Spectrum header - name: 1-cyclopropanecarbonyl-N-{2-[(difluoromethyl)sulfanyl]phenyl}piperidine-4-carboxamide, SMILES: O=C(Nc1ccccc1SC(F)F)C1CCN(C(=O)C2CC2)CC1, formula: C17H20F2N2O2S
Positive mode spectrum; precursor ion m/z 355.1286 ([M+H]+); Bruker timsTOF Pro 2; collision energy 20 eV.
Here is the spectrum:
major (30-100%): [112.076 [C6H10NO+],152.107 [C9H14NO+],180.102 [C10H14NO2+],287.122 [C16H19N2OS+],355.129 [C17H21F2N2O2S+]]
moderate (5-30%): [84.081 [C5H10N+],136.022 [C7H6NS+],219.095 [C12H15N2S+],287.103 [C13H17F2N2OS+],335.121 [C17H20FN2O2S+]]
minor (0-5%): [69.034 [C4H5O+],289.120]
CCS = 179.6
